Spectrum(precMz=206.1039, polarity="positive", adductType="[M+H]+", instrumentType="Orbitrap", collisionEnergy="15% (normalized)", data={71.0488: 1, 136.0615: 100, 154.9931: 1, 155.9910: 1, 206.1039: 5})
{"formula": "C9H11N5O", "smiles": "Nc1ncnc2c1ncn2C1CCCO1"}
